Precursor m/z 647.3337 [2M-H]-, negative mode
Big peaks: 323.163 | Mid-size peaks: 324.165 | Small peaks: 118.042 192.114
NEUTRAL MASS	324.1699
FORMULA	C17H20N6O
SMILES	C1C(c2n[nH]cc2C(=O)N(C)C)CCCN1c1cccnc1C#N
INSTRUMENT	Bruker timsTOF Pro 2
COLLISION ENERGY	stepped 20/40/60 eV
CCS	261.5
